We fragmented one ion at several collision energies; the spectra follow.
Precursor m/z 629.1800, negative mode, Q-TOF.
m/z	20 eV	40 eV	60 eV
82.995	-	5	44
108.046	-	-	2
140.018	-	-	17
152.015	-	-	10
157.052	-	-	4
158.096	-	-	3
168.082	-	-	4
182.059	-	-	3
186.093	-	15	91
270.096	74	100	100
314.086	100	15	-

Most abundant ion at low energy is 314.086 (C17H16NO3S-); at high energy it is 270.096 (C16H16NOS-).
1. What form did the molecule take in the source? [2M-H]-
2. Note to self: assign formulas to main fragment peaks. 314.086 C17H16NO3S-, 270.096 C16H16NOS-, 186.093 C12H12NO-, 140.018 C6H6NOS-, 82.995 C4H3S-
3. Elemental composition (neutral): C17H17NO3S
4. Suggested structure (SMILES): O=C(c1cccs1)N1CCC(C(=O)O)(c2ccccc2)CC1
